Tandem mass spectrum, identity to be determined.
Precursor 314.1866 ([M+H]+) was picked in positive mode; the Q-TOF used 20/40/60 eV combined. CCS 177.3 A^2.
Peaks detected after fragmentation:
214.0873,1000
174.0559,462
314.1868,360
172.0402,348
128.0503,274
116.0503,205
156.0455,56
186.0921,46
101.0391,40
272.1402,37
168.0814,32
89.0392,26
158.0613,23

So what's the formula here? C18H23N3O2. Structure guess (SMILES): CCCOc1nc2ccccc2cc1C(=O)N1CCCNCC1. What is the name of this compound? 3-(1,4-diazepane-1-carbonyl)-2-propoxyquinoline.
